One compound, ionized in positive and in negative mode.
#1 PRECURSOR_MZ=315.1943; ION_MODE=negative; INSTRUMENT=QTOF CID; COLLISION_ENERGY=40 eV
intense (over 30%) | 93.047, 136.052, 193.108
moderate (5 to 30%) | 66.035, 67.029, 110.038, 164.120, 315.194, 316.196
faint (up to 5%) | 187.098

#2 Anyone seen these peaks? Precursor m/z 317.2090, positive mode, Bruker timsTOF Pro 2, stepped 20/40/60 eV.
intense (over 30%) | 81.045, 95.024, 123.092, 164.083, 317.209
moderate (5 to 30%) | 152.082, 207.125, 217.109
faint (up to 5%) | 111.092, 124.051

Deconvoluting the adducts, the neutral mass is 316.2016 from 315.1943 as [M-H]-, 316.2017 from 317.2090 as [M+H]+.
formula	C16H24N6O
fragments	from the [M+H]+ precursor, 207.125 C10H15N4O+; 164.083 C8H10N3O+; 123.092 C7H11N2+; 95.024 C4H3N2O+; 81.045 C4H5N2+
smiles	CC(C)n1ccnc1CN1CCCN(C(=O)c2cc[nH]n2)CC1
name	1-{[1-(propan-2-yl)-1H-imidazol-2-yl]methyl}-4-(1H-pyrazole-3-carbonyl)-1,4-diazepane
